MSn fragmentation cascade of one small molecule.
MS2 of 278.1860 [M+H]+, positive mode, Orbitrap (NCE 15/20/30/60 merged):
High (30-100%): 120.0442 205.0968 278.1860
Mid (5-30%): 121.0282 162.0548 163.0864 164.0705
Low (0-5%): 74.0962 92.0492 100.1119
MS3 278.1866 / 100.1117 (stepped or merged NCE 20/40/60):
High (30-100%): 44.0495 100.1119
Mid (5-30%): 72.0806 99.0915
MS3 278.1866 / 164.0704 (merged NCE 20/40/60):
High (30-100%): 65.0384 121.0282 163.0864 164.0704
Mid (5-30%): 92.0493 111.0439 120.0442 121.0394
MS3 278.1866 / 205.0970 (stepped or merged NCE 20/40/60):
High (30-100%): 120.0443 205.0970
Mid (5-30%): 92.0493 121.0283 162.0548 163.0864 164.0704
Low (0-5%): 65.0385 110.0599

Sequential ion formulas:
C15H24N3O2+, minus C9H10N2O2 gives C6H14N+
C15H24N3O2+, minus C6H14N2 gives C9H10NO2+
C15H24N3O2+, minus C4H11N gives C11H13N2O2+
FORMULA	C15H23N3O2
CLASS	Benzoic acids and derivatives
SMILES	CCN(CC)CCNC(=O)c1ccc(NC(C)=O)cc1
NAME	N-Acetylprocainamide
